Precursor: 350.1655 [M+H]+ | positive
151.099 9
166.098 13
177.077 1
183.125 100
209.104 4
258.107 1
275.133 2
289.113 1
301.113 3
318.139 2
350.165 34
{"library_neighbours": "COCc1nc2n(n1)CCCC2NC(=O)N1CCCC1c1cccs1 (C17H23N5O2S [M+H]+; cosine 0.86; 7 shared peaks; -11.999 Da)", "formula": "C16H23N5O2S", "fragments": "183.125 C8H15N4O+; 166.098 C8H12N3O+; 151.099 C7H11N4+", "name": "3-[2-(methoxymethyl)-5H,6H,7H,8H-[1,2,4]triazolo[1,5-a]pyridin-8-yl]-1-[2-(thiophen-2-yl)propyl]urea", "smiles": "COCc1nc2n(n1)CCCC2NC(=O)NCC(C)c1cccs1", "instrument": "Bruker timsTOF Pro 2", "collision_energy": "20 eV", "ccs": "177.5"}
